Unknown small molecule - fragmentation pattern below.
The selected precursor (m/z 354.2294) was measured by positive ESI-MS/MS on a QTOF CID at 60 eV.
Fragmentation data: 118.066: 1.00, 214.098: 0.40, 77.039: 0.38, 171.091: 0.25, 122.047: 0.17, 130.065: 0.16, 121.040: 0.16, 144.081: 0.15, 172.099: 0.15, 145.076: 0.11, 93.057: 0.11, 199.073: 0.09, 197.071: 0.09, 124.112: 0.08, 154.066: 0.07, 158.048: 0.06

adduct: [M+H]+
formula: C20H27N5O
smiles: Cc1nn(-c2ccccc2)c(C)c1NC(=O)N1CC2CCCN2CC1C
